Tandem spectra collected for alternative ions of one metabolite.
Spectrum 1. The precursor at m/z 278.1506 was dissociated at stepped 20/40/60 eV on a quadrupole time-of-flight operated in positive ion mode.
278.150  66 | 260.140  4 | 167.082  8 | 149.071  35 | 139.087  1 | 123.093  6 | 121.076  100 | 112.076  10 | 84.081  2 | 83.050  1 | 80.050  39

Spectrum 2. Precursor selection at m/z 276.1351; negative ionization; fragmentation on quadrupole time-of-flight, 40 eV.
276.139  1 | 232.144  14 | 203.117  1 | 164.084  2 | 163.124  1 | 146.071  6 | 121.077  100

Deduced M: 277.1433 from 278.1506 as [M+H]+, 277.1424 from 276.1351 as [M-H]-.
What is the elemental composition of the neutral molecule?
C14H19N3O3
Interpreted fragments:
from the [M-H]- precursor, 232.144 C13H18N3O-, 146.071 C8H8N3-, 121.077 C7H9N2-
SMILES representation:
Cc1nc(C)c(C(=O)N2CC(C)C(C(=O)O)C2)nc1C
